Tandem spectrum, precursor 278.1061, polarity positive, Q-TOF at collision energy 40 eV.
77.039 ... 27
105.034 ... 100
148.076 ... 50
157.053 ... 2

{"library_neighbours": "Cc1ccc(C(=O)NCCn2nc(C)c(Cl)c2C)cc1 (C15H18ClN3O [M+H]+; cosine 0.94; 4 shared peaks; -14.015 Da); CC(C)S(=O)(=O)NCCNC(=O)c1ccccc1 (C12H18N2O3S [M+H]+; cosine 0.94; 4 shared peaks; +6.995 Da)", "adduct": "[M+H]+", "neutral_mass": "277.0982", "formula": "C14H16ClN3O", "diagnostic_ions": "105.034 = benzoyl; 77.039 = phenyl", "rdbe": "8", "groups": "amide, benzene ring, pyrazole, aryl chloride", "smiles": "Cc1nn(CCNC(=O)c2ccccc2)c(C)c1Cl"}
